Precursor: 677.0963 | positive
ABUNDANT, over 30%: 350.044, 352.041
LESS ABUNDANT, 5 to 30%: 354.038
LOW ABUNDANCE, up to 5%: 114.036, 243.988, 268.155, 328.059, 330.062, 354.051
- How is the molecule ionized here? [2M+Na]+
- Neutral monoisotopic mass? 327.0541
- What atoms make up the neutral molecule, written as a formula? C14H15Cl2N3O2
- Can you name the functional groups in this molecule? amide, benzene ring, imidazole, aryl chloride
- Report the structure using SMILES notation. CC1CCOC1C(=O)Nc1nc2cc(Cl)c(Cl)cc2n1C
- Instrument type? Bruker timsTOF Pro 2
- Which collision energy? stepped 20/40/60 eV
- CCS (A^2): 249.9
